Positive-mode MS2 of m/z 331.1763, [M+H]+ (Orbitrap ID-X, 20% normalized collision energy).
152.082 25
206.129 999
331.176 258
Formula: C17H22N4O3. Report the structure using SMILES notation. COc1cc(N2CCCC(COc3cccc(OC)n3)C2)ncn1.
